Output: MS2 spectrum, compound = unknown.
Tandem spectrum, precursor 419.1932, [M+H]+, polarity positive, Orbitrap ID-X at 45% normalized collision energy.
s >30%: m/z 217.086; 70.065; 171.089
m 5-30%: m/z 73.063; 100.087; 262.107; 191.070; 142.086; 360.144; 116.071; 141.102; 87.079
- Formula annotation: C20H26N4O6
- Structure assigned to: EiM08-08824
- Proposed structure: N(CCCC(NC(=O)C(C)Oc1ccc2c(CC)cc(=O)oc2c1)C(=O)O)=C(N)N
